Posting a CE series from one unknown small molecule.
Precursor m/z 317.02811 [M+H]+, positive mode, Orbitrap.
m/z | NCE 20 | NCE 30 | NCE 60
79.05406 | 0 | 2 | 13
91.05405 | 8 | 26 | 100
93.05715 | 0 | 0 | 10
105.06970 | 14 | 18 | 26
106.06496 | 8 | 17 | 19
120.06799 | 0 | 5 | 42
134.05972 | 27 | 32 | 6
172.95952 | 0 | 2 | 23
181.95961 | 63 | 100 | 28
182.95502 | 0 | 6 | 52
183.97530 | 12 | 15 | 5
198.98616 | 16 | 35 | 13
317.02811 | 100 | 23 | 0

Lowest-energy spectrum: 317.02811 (C15H14BrN2O+) on top. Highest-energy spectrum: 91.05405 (C7H7+) on top.
Which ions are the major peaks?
198.98616 C7H8BrN2+; 183.97530 C7H7BrN+; 181.95961 C7H5BrN+; 134.05972 C8H8NO+; 120.06799 C7H8N2+; 106.06496 C7H8N+; 91.05405 C7H7+; 79.05406 C6H7+
Empirical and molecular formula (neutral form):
C15H13BrN2O
Name:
N'-(4-bromobenzylidene)-2-phenylacetohydrazide
Any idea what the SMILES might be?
c1(C=NNC(=O)Cc2ccccc2)ccc(Br)cc1
